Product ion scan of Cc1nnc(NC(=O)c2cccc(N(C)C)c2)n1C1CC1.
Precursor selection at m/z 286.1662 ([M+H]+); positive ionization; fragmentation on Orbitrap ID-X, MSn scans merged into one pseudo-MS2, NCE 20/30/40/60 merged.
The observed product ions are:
- Dominant [> 30 %]: 95.0491 120.0807 [C8H10N+] 148.0755 [C9H10NO+] 286.1664 [C15H20N5O+]
- Intermediate [5–30 %]: 42.0338 [C2H4N+] 77.0385 [C6H5+] 78.0464 [C6H6+] 79.0541 [C6H7+] 91.0542 [C7H7+] 104.0495 [C7H6N+] 105.0572 [C7H7N+] 138.0912
